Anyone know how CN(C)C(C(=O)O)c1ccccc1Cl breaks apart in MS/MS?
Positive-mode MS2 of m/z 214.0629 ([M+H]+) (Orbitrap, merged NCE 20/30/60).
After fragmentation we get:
    Mz:95.0488 | ab:100
    Mz:169.0051 | ab:75 | label:C8H6ClO2+
    Mz:141.0101 | ab:64 | label:C7H6ClO+
    Mz:168.0575 | ab:47 | label:C9H11ClN+
    Mz:214.0629 | ab:40 | label:C10H13ClNO2+
    Mz:113.0150 | ab:38 | label:C6H6Cl+
    Mz:46.0650 | ab:28 | label:C2H8N+
    Mz:77.0382 | ab:17 | label:C6H5+
    Mz:125.0150 | ab:10 | label:C7H6Cl+
    Mz:44.0493 | ab:7 | label:C2H6N+
    Mz:53.0383 | ab:6
    Mz:134.0361 | ab:4
    Mz:132.0806 | ab:3 | label:C9H10N+
    Mz:51.0227 | ab:3
